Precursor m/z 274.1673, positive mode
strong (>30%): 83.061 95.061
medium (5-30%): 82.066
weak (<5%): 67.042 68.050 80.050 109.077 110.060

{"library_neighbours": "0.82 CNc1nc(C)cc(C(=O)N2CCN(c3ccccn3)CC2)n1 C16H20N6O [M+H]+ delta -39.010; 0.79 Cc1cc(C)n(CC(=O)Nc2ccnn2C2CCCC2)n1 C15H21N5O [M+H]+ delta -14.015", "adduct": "[M+H]+", "neutral_mass": "273.1590", "formula": "C14H19N5O", "precursor_ion": "C14H20N5O+", "smiles": "Cn1cncc1CN1CCC(c2nc(C3CC3)no2)C1", "instrument": "Bruker timsTOF Pro 2", "collision_energy": "60 eV", "ccs": "169.1"}
